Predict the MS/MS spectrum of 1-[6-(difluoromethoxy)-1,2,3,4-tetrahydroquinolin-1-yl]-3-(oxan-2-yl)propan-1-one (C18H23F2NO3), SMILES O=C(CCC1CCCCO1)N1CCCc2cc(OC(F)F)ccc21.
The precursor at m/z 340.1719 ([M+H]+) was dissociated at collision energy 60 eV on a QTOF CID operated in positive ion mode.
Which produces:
5-30%: 77.0393, 79.0551, 81.0704, 95.0862, 97.0652, 103.0552, 116.0505, 122.0609, 131.0734, 140.0507, 148.0765, 158.0611, 176.0716, 184.0580 | 30-100%: 130.0660, 148.0405, 172.0577, 198.0371, 198.0734
